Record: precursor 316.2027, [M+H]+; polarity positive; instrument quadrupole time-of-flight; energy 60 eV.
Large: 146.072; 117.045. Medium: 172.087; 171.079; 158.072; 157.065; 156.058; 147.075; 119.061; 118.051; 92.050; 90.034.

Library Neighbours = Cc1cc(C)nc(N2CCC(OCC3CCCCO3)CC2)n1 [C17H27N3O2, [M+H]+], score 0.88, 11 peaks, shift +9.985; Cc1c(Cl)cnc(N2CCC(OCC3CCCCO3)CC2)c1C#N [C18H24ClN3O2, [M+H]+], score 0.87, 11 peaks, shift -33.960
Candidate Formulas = C9H27FN7O2P (+2.0 ppm), C18H25N3O2 (+2.4 ppm), C11H22FN9O (+7.3 ppm); 18 CHNOPSFCl formulas within 10 ppm
Formula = C18H25N3O2
Precursor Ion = C18H26N3O2+
Groups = nitrile; pyridine; piperidine
Name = 3-methyl-6-{4-[(oxan-2-yl)methoxy]piperidin-1-yl}pyridine-2-carbonitrile
Smiles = C1CCCOC1COC1CCN(c2ccc(C)c(C#N)n2)CC1
